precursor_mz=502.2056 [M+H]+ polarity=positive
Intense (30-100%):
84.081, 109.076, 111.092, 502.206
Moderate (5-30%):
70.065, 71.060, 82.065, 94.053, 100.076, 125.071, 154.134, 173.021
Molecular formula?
C25H26F3N5O3
Fragment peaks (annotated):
173.021 C8H4F3O+
Compound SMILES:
CN(C)c1nc(Cc2ccc(NC(=O)c3ccc(C(F)(F)F)cc3)cc2)nc(N(C)C)c1CC(=O)O
Instrument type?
Orbitrap ID-X
Energy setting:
stepped or merged NCE 20/45/60
